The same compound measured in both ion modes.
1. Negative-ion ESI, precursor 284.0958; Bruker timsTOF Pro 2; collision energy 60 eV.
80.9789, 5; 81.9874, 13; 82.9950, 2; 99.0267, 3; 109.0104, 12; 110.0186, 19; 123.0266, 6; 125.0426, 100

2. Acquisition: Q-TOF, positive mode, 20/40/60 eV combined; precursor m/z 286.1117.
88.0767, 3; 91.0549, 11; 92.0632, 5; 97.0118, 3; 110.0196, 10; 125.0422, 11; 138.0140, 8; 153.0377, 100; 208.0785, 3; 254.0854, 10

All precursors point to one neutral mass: 285.1031 from 284.0958 as [M-H]-, 285.1044 from 286.1117 as [M+H]+.
Question: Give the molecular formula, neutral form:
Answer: C13H19NO4S
Question: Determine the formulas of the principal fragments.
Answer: from the [M-H]- precursor, 125.0426 C7H9S-; 123.0266 C7H7S-; 110.0186 C6H6S-; 109.0104 C6H5S-; 81.9874 C4H2S-
Question: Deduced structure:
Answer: COCCC(NC(=O)c1ccc(C(C)C)s1)C(=O)O
